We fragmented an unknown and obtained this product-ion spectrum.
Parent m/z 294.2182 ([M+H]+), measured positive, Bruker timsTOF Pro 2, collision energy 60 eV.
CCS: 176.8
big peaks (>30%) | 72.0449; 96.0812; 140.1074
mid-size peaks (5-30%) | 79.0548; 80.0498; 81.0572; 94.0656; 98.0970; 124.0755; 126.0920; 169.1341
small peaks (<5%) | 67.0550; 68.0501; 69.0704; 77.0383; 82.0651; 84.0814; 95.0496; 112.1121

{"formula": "C16H27N3O2", "smiles": "n1cc(C(C)(C)C)oc1CN1CCC(C(=O)N(C)C)CC1"}
